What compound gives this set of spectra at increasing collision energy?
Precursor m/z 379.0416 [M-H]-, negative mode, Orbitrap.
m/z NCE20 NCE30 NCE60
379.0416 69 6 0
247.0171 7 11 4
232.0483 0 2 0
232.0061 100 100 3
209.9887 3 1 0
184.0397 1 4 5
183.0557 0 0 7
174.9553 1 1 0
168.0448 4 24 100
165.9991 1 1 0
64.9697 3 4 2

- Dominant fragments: 247.0171 C11H7N2O3S-, 168.0448 C11H6NO-
- Which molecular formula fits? C16H16N2O5S2
- Structure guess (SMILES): CSCCC(NS(=O)(=O)c1ccc2c3c(cccc13)C(=O)N2)C(=O)O
